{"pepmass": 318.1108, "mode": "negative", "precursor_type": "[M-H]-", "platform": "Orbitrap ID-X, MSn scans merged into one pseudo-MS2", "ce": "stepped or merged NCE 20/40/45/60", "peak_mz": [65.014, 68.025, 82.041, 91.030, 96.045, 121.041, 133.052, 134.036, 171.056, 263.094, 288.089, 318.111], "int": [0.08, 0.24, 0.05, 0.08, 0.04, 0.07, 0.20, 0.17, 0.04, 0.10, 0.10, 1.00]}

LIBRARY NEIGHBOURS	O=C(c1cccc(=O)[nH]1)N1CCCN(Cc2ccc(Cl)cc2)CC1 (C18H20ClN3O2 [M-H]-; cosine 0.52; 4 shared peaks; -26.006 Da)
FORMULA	C16H13N7O
FRAGMENTS	171.056 C10H7N2O-, 133.052 C6H5N4-, 82.041 C3H4N3-, 68.025 C2H2N3-, 65.014 C3HN2-
RDBE	14
GROUPS	amide, benzene ring, pyrazole, pyrimidine
SMILES	O=C(Nc1ccnc2ccnn12)c1ccc(Cn2cncn2)cc1
